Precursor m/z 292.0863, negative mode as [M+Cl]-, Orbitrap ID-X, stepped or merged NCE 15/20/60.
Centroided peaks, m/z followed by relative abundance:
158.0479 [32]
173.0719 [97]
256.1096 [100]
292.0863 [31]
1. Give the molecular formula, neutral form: C14H15N3O2
2. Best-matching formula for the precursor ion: C14H15ClN3O2-
3. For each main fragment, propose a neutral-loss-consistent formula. 256.1096 C14H14N3O2-; 173.0719 C10H9N2O-
4. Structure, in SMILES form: Cn1c(=O)ccc2ccc(NC(=O)NC3CC3)cc21
